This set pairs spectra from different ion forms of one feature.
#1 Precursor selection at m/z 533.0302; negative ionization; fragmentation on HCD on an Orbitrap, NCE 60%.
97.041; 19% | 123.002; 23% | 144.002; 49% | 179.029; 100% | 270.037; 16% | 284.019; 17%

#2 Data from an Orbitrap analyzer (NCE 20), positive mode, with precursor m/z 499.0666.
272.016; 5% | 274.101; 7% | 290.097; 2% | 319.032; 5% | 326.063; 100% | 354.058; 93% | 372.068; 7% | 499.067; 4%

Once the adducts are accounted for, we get 498.0608 from 533.0302 as [M+Cl]-; 498.0593 from 499.0666 as [M+H]+.
Question: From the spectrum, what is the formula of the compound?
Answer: C20H20ClFN4O4S2
Question: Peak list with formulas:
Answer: from the [M+H]+ precursor, 354.058 C14H16N3O4S2+, 326.063 C13H16N3O3S2+
Question: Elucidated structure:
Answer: CCc1nc(-c2csc(S(=O)(=O)N3CCCC(C(=O)Nc4ccc(F)c(Cl)c4)C3)c2)no1
